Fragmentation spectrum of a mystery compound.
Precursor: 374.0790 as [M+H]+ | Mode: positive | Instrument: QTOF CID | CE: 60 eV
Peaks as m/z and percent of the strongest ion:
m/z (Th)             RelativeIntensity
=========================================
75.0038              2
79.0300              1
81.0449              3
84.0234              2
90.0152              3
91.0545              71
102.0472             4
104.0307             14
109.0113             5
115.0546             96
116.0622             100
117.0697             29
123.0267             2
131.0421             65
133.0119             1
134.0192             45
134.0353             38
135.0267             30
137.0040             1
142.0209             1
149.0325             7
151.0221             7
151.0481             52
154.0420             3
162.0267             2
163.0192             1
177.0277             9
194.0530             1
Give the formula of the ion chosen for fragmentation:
C15H15F3N3O3S+
Can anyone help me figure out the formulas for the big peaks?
151.0481 C5H6F3N2+, 135.0267 C8H7S+, 134.0353 C6H4N3O+, 115.0546 C9H7+, 91.0545 C7H7+
Anything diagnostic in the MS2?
91.0545 = benzyl/tropylium
Based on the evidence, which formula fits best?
C15H14F3N3O3S
Degrees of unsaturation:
9
Assigned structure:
Cn1ncc(C(F)(F)F)c1C(=O)NC1CCS(=O)(=O)c2ccccc21
